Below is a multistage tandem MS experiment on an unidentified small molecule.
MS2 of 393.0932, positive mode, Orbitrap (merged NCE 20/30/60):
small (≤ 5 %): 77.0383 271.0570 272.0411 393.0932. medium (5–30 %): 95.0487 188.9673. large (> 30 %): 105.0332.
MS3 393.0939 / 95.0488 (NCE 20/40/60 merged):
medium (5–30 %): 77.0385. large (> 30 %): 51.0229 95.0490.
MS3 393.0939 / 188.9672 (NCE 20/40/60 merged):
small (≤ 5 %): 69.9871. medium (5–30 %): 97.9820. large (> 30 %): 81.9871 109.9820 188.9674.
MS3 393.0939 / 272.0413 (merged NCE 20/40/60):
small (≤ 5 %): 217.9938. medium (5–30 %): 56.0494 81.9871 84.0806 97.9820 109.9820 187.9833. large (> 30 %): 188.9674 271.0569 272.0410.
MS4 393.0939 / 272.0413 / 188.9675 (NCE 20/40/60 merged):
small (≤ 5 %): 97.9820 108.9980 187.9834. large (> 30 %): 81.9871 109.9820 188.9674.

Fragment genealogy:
C18H21N2O4S2+, minus C12H14N2O3S2 gives C6H7O+
C18H21N2O4S2+, minus C12H16N2O gives C6H5O3S2+
C18H21N2O4S2+, minus C7H7NO gives C11H14NO3S2+, minus C5H9N gives C6H5O3S2+
Question: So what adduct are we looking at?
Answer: [M+H]+
Question: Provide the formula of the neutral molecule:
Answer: C18H20N2O4S2
Question: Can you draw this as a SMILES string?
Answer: CS(=O)(=O)c1csc(C(=O)N2CCC(NC(=O)c3ccccc3)CC2)c1
